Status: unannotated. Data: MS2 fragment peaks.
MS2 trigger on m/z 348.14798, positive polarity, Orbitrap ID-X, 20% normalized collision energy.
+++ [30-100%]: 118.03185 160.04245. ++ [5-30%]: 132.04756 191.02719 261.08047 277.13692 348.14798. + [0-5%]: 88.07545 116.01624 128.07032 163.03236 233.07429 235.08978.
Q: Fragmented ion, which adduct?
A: [M+H]+
Q: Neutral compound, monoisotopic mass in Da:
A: 347.1416
Q: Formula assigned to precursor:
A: C16H22N5O2S+
Q: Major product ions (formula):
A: 261.08047 C12H13N4OS+, 160.04245 C6H10NO2S+, 132.04756 C5H10NOS+, 118.03185 C4H8NOS+
Q: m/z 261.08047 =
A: C12H13N4OS+
Q: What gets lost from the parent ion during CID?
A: C4H9NO (morpholine) to 261.08047
Q: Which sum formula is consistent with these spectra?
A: C16H21N5O2S
Q: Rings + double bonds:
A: 9
Q: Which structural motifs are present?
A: amide; thioether; benzene ring; morpholine
Q: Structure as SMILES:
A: CC(C)c1ccc(-n2nnnc2SCC(=O)N2CCOCC2)cc1
